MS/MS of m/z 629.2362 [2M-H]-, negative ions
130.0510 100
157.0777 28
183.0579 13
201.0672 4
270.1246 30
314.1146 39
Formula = C16H17N3O4
Smiles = c1cc(CC(=O)N2CCOCC2C(=O)O)ccc1-n1cccn1
Instrument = Bruker timsTOF Pro 2
Collision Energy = 40 eV
Ccs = 237.6
